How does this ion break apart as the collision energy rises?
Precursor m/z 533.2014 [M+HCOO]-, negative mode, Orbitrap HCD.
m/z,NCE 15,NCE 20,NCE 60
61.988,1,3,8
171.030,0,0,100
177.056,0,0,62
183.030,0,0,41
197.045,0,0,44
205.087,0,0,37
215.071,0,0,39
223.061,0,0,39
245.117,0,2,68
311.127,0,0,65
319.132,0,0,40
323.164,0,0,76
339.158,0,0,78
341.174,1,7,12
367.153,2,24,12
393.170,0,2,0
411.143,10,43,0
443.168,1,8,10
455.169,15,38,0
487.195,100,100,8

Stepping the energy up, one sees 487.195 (C26H31O9-) lose its lead to 171.030 (C7H7O5-).
Base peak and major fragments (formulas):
487.195 C26H31O9-; 455.169 C25H27O8-; 411.143 C23H23O7-; 367.153 C22H23O5-; 341.174 C21H25O4-; 339.158 C21H23O4-; 323.164 C21H23O3-; 319.132 C21H19O3-
Empirical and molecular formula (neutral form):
C26H32O9
Chemotaxonomic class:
Steroids and steroid derivatives / Steroid lactones
Molecular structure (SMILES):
C=C1CC2C3(C)C(=C(O)C(=O)C2(C)C2(C(=O)OC)C(=O)C(C)OC(=O)C12C)C(C)(C)C(=O)CC3O
